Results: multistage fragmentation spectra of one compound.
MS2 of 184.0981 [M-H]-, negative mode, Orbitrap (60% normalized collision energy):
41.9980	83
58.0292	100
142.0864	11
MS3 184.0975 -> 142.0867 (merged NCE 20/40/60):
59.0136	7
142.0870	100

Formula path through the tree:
C9H14NO3- -(C2H2O)-> C7H12NO2-
1. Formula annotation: C9H15NO3
2. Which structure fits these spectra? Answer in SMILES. CC(=O)N1CCCCC1CC(=O)O
3. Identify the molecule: 1-Acetyl-2-piperidineacetic Acid
